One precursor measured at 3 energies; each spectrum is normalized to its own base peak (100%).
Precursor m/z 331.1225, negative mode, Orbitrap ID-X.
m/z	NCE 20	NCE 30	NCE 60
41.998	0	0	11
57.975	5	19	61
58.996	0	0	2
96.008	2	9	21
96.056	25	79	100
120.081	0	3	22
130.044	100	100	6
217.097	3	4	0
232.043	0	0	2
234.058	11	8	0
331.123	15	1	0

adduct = [M-H]-
fragments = 57.975 CNS-, 41.998 CNO-
formula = C16H20N4O2S
smiles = CC(C)=NNC1=NC(=O)C(CC(=O)Nc2cc(C)cc(C)c2)S1
